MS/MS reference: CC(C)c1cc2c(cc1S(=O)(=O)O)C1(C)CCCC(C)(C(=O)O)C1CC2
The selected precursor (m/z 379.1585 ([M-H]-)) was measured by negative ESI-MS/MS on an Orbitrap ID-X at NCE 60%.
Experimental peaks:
major (> 30 %) | 277.0891 [C15H17O3S-]; 379.1568 [C20H27O5S-]
moderate (5–30 %) | 79.9569 [O3S-]; 80.9647 [HO3S-]; 263.0737 [C14H15O3S-]; 278.0971 [C15H18O3S-]; 319.1361 [C18H23O3S-]; 363.1252 [C19H23O5S-]
minor (≤ 5 %) | 265.0896 [C14H17O3S-]; 277.0544; 291.1046 [C16H19O3S-]
